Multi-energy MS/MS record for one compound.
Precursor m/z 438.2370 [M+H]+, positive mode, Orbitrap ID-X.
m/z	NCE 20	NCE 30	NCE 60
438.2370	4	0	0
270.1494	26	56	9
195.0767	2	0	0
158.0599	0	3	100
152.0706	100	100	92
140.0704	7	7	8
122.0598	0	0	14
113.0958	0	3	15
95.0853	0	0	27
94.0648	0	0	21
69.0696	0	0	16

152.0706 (C8H10NO2+) dominates at low energy and 158.0599 (C10H8NO+) at high energy.
Q: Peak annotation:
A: 270.1494 C17H20NO2+, 158.0599 C10H8NO+, 152.0706 C8H10NO2+, 122.0598 C7H8NO+, 113.0958 C7H13O+, 95.0853 C7H11+, 94.0648 C6H8N+, 69.0696 C5H9+
Q: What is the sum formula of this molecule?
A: C25H31N3O4
Q: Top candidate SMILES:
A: COc1cc(C)[nH]c(=O)c1CNC(=O)c1c(C)n(C(C)C2CCOCC2)c2ccccc12
